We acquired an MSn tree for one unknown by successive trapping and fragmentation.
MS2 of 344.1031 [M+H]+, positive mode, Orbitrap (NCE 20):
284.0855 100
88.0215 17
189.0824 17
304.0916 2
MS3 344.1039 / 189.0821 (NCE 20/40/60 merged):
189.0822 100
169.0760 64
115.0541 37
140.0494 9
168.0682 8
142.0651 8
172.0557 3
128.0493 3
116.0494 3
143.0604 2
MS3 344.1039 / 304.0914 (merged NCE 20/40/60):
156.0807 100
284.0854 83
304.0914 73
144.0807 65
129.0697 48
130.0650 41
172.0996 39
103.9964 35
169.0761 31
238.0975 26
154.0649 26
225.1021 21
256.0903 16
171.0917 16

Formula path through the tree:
C15H17F3N3OS+, minus C4H7F2NOS gives C11H10FN2+
C15H17F3N3OS+, minus F2H2 gives C15H15FN3OS+
- Identify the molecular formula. C15H16F3N3OS
- Structure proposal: O=C(NCCc1c(C(F)(F)F)[nH]c2ccccc12)C1CSCN1
